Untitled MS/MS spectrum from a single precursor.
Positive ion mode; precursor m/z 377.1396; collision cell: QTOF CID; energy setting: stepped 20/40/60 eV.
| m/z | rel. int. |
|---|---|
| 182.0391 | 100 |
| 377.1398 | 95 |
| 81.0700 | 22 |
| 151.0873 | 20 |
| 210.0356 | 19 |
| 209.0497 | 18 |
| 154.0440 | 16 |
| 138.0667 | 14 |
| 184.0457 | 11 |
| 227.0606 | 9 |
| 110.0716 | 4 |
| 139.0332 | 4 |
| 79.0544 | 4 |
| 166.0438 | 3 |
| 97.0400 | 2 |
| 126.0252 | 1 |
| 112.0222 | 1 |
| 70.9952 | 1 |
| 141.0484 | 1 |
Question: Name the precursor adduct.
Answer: [M+H]+
Question: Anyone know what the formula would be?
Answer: C16H20N6O3S
Question: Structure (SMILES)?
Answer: O=C(Cc1csc(N2CCNC2=O)n1)NC1CCC(c2ncno2)CC1
